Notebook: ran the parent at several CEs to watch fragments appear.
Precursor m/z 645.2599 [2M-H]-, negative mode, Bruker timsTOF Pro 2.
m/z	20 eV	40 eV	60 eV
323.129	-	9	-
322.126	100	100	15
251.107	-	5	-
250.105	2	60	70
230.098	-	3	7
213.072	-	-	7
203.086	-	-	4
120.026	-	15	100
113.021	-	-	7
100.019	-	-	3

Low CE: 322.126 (C17H18F2NO3-) most intense. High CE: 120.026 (C7H3FN-) most intense.
1. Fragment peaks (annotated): 322.126 C17H18F2NO3-; 250.105 C14H14F2NO-; 120.026 C7H3FN-
2. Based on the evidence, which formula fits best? C17H19F2NO3
3. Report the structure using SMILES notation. O=C(O)CCN(Cc1cccc(F)c1F)C(=O)C1C2CCCC21
